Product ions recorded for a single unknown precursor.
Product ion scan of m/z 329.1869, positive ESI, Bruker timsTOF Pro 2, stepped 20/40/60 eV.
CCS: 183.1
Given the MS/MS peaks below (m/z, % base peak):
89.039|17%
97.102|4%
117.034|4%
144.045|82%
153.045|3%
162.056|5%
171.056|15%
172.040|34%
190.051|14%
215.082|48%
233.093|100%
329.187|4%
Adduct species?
[M+H]+
Q: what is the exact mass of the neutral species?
328.1787
Which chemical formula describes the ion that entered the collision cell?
C19H25N2O3+
Major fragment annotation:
233.093 C12H13N2O3+, 215.082 C12H11N2O2+, 172.040 C10H6NO2+, 171.056 C10H7N2O+, 153.045 C10H5N2+, 144.045 C9H6NO+, 97.102 C7H13+
What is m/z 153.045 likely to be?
C10H5N2+
Neutral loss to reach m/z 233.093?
C7H12
Molecular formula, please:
C19H24N2O3
RDBE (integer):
9
Functional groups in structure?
amide, benzene ring, pyridine
Resolved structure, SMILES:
C1CCCC(C)C1OCCNC(=O)c1cc2ccccc2c(=O)[nH]1
